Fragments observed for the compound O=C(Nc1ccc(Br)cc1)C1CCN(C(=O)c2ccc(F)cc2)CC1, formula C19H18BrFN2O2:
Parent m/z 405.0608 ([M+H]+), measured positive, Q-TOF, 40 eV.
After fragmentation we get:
95.0301 11 C6H4F+
123.0251 100 C7H4FO+
206.0992 10 C12H13FNO+
CCS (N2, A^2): 191.9
